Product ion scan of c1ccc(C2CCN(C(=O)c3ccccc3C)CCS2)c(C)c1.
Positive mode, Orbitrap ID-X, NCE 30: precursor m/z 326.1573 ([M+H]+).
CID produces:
119.0494:100% 131.0859:68% 175.0563:4% 208.0802:6%
